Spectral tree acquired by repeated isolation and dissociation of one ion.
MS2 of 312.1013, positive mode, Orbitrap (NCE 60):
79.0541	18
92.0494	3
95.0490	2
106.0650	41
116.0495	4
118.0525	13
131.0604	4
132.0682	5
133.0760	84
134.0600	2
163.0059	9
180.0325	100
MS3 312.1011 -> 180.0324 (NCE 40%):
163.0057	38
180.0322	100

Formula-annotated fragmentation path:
C16H15ClN5+ -(C8H8N2)-> C8H7ClN3+
Question: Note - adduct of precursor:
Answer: [M+H]+
Question: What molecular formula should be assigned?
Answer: C16H14ClN5
Question: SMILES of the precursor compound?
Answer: Clc1ccc2ncnc(N3C4CCC3c3cn[nH]c3C4)c2c1
